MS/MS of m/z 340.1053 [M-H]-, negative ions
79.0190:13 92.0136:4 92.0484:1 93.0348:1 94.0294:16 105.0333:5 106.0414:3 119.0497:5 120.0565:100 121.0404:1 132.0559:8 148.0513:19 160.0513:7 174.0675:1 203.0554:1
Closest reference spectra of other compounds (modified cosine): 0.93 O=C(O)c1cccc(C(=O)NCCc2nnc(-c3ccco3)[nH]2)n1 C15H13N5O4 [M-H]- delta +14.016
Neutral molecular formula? C16H15N5O4
Which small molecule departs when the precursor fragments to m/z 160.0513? C8H8N2O3
Propose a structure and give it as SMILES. COC(=O)c1ccc(C(=O)NCCc2nnc(-c3ccco3)[nH]2)nc1
Instrument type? Bruker timsTOF Pro 2
Energy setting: 60 eV
CCS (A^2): 248.6
